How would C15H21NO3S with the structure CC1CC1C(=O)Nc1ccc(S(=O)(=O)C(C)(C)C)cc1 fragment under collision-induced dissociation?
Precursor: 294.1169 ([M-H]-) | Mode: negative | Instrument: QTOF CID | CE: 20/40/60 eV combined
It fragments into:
91.042: 15; 118.030: 4 "C7H4NO-"; 173.085: 84 "C11H11NO-"; 189.080: 12; 212.075: 4 "C10H14NO2S-"; 237.046: 8 "C11H11NO3S-"; 238.053: 5 "C11H12NO3S-"; 294.117: 100 "C15H20NO3S-"
CCS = 198.3
